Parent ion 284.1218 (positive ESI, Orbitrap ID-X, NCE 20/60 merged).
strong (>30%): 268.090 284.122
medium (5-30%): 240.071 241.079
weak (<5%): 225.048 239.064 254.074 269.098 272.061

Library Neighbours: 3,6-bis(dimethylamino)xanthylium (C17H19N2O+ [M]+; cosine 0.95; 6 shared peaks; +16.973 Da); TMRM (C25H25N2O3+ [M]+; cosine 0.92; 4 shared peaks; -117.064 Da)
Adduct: [M]+
Formula: C16H18N3S+
Class: Organoheterocyclic compounds / Benzothiazines
Name: 3-N,3-N,7-N,7-N-tetramethylphenothiazin-5-ium-3,7-diamine
Smiles: CN(C)c1ccc2nc3ccc(=[N+](C)C)cc-3sc2c1
